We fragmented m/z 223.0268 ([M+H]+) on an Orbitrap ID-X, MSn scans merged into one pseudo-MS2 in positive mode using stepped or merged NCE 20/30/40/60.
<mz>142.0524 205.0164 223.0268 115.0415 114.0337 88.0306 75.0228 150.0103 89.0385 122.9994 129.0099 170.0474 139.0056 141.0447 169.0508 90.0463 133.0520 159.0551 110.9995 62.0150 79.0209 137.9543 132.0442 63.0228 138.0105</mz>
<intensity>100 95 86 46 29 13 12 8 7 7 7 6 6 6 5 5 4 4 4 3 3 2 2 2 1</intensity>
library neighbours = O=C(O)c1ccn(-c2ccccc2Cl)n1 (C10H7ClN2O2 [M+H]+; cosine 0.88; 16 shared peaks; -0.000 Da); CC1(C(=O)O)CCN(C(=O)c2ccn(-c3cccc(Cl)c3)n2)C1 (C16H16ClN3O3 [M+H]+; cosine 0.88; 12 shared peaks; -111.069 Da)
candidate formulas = C10H7ClN2O2 (-0.4 ppm), C5H10ClF3N2S (-4.5 ppm), C8H11FO2S2 (+4.8 ppm); 11 CHNOPSFCl formulas within 5 ppm
formula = C10H7ClN2O2
name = 1-(3-chlorophenyl)-1H-pyrazole-3-carboxylic acid
smiles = O=C(O)c1ccn(-c2cccc(Cl)c2)n1
